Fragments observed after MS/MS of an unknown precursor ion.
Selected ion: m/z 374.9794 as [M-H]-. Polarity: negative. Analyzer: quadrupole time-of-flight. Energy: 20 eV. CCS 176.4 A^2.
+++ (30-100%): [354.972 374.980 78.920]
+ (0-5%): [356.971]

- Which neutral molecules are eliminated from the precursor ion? FH (hydrogen fluoride) to 354.972
- Molecular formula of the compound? C16H10BrFN2O3
- Annotation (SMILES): CN1C(=O)c2ccc(C(=O)Nc3ccc(Br)cc3F)cc2C1=O
- State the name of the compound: N-(4-bromo-2-fluorophenyl)-2-methyl-1,3-dioxo-2,3-dihydro-1H-isoindole-5-carboxamide
